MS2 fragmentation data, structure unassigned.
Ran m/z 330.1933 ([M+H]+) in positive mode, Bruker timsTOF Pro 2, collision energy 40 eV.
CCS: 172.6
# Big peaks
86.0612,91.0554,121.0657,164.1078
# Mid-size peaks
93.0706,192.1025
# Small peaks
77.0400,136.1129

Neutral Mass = 329.1852
Formula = C17H23N5O2
Name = N,N-dimethyl-2-{2-[({5H,6H,7H,8H-[1,2,4]triazolo[1,5-a]pyridin-6-yl}amino)methyl]phenoxy}acetamide
Smiles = N(Cc1ccccc1OCC(=O)N(C)C)C1CCc2ncnn2C1
